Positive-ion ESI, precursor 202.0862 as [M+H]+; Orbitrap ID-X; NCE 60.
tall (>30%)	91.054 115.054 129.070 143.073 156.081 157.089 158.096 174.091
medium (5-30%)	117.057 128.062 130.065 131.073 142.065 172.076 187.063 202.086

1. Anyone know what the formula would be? C12H11NO2
2. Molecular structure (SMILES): Cc1nc2ccccc2c(C(=O)O)c1C
